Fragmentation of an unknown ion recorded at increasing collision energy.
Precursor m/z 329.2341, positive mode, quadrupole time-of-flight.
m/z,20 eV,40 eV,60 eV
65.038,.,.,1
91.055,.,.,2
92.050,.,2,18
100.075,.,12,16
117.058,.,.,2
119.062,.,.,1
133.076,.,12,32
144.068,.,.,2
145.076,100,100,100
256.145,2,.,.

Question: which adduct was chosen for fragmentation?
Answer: [M+H]+
Question: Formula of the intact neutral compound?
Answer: C19H28N4O
Question: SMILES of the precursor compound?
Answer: Cc1ccn2c(CN3CCCC(CN4CCOCC4)C3)cnc2c1
